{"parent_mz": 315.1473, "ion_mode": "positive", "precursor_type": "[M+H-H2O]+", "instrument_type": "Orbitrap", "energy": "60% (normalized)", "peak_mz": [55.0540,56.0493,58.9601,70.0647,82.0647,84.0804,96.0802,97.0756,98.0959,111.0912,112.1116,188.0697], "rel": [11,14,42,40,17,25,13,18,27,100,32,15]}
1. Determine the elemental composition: C13H24N4O4S
2. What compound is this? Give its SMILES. Cc1onc(N)c1S(=O)(=O)N1CCN(CC(C)(C)O)C(C)C1
